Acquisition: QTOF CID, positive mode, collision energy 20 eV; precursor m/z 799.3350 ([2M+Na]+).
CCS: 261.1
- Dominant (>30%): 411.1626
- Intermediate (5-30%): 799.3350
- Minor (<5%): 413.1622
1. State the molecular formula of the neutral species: C17H23F3N4O3
2. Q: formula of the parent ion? C34H46F6N8NaO6+
